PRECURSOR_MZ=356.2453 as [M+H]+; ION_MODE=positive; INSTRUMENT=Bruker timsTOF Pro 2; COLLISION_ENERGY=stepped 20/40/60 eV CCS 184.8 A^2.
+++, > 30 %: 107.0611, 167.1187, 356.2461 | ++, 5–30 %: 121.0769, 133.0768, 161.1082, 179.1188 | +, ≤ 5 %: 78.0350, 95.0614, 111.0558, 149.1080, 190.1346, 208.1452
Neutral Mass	355.2372
Formula	C20H29N5O
Rdbe	9
Smiles	c1(C2OCCCC2CNC2CCN(c3ccccn3)CC2)nccn1C
